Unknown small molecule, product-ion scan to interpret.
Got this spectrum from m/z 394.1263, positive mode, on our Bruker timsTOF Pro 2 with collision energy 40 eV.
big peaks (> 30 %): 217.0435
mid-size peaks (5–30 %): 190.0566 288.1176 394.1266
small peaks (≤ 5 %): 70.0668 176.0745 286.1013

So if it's [M+H]+, the molecule itself is 394.1263 - 1.0073 = 393.1190 Da.
Filtering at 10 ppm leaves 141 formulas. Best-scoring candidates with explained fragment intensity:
C14H20FN3O9 +1.7 ppm, 100%
C18H23N3O3S2 +2.4 ppm, 100%
C21H14F3N5 -2.8 ppm, 100%
Spectrum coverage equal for C18H23N3O3S2 and C21H14F3N5. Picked C18H23N3O3S2, +2.4 ppm, RDBE 9.
Product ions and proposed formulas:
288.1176 C15H18N3OS+, loss of C3H6O2S
217.0435 C11H9N2OS+, loss of C7H15NO2S
190.0566 C10H10N2S+, loss of C8H14NO3S
176.0745 C7H14NO2S+, loss of C11H10N2OS
Cleaved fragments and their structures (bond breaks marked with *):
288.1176 *N1CCCC1C(=O)Nc1ccc2nc(C3CC3)sc2c1
217.0435 *C(=O)Nc1ccc2nc(C3CC3)sc2c1
190.0566 *Nc1ccc2nc(C3CC3)sc2c1
176.0745 *C1CCCN1S(=O)(=O)CCC
Compound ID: N-(2-cyclopropyl-1,3-benzothiazol-6-yl)-1-(propane-1-sulfonyl)pyrrolidine-2-carboxamide; molecular formula C18H23N3O3S2; SMILES CCCS(=O)(=O)N1CCCC1C(=O)Nc1ccc2nc(C3CC3)sc2c1
